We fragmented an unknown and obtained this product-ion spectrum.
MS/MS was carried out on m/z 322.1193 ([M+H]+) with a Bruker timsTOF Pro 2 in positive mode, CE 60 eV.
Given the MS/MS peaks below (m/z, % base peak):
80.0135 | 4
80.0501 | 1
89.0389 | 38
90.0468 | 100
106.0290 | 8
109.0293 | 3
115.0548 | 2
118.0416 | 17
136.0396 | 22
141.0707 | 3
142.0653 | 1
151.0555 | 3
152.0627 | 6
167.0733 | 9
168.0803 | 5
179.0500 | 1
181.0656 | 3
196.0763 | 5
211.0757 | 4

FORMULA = C18H15N3O3
SMILES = O=C(Nc1ccc2c(c1)OCO2)c1ccc(Cn2ccnc2)cc1
NAME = N-(1,3-dioxaindan-5-yl)-4-[(1H-imidazol-1-yl)methyl]benzamide
